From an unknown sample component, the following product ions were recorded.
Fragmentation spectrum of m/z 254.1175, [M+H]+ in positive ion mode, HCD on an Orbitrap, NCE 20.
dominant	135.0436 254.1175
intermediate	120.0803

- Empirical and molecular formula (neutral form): C16H15NO2
- Tentative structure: Cc1ccc(C2=NC(c3ccccc3)CO2)c(O)c1
